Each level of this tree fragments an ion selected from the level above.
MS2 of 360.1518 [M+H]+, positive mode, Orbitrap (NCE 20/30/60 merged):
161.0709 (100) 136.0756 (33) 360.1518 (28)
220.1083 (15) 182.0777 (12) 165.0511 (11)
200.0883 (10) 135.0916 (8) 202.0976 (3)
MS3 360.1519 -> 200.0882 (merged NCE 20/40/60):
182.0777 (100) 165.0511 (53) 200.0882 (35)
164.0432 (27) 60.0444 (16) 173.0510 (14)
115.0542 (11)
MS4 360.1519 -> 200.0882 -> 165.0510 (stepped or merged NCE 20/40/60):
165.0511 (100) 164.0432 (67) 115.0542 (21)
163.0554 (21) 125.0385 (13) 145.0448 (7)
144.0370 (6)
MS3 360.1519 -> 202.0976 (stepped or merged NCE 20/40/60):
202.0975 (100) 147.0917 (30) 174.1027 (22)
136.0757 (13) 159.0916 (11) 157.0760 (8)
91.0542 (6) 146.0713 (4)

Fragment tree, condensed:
C19H20F2N3O2+ -(C9H8N2O)-> C10H12F2NO+ -(H5NO)-> C10H7F2+
C19H20F2N3O2+ -(C8H8F2O)-> C11H12N3O+
State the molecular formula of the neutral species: C19H19F2N3O2. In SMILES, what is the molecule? O=C(Nc1ccc2c(n1)CCC2)N1CC(O)CC1c1ccc(F)c(F)c1.
